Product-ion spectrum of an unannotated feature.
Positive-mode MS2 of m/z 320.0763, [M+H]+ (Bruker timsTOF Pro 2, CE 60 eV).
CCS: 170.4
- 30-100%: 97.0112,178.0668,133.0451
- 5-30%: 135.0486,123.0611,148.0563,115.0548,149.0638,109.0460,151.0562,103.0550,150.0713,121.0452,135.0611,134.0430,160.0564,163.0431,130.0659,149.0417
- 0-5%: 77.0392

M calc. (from [M+H]+): 320.0763 - 1.0073 = 319.0690 Da
formula_candidates=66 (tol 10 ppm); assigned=C16H14FNO3S; error=+3.7 ppm; rdbe=10
Subformula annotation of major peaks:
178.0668 C10H9FNO+, loss of C6H6O2S
148.0563 C9H7FN+, loss of C7H8O3S
133.0451 C9H6F+, loss of C7H9NO3S
123.0611 C8H8F+, loss of C8H7NO3S
115.0548 C9H7+, loss of C7H8FNO3S
109.0460 C7H6F+, loss of C9H9NO3S; fluorobenzyl
97.0112 C5H5S+, loss of C11H10FNO3
For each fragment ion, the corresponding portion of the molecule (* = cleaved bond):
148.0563 *c1ccc(F)c2c1CN(*)CC2
97.0112 *Cc1ccsc1
Match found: C16H14FNO3S / O=C(O)c1ccc(F)c2c1CN(C(=O)Cc1ccsc1)CC2
